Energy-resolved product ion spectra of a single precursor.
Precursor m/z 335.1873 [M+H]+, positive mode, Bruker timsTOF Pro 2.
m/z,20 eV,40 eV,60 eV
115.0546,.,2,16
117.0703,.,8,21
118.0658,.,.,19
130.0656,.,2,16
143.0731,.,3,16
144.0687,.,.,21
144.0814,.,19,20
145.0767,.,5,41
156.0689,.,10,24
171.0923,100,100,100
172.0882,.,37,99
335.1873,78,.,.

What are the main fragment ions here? 172.0882 C10H10N3+; 171.0923 C11H11N2+; 156.0689 C10H8N2+; 145.0767 C9H9N2+; 144.0687 C9H8N2+; 130.0656 C9H8N+; 118.0658 C8H8N+; 117.0703 C9H9+
Identify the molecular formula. C20H22N4O
Candidate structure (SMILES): c1cc(-n2ccnc2)ccc1C(C)NCc1cccc(NC(C)=O)c1
